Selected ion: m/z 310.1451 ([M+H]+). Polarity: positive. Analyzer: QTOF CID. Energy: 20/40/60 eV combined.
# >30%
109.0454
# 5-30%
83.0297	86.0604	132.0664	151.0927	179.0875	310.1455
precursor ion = C16H21FNO4+
diagnostic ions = 109.0454 = fluorobenzyl
formula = C16H20FNO4
groups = carboxylic acid; amide; benzene ring; morpholine; aryl fluoride
smiles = CC(CCc1cccc(F)c1)C(=O)N1CCOC(C(=O)O)C1
name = 4-[4-(3-fluorophenyl)-2-methylbutanoyl]morpholine-2-carboxylic acid
